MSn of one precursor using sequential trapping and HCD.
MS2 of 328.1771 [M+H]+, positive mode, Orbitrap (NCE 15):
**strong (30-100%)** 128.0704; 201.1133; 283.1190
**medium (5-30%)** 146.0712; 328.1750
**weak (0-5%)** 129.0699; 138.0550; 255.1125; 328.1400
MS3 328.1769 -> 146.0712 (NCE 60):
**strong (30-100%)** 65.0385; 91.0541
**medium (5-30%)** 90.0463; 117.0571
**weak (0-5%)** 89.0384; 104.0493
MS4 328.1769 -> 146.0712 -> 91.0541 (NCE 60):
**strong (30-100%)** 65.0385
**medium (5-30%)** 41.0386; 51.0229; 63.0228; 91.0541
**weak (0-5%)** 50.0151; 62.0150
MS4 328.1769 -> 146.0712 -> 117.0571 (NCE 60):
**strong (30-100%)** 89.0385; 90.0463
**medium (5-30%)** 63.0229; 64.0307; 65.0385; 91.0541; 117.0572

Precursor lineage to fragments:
C17H22N5O2+ -(C9H14N2O2)-> C8H8N3+ -(CHN3)-> C7H7+
C17H22N5O2+ -(C9H14N2O2)-> C8H8N3+ -(HN2)-> C8H7N+
- What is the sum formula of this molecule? C17H21N5O2
- Candidate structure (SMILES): CCNC(=O)CCC(=O)N1CC(n2cc(-c3ccccc3)nn2)C1
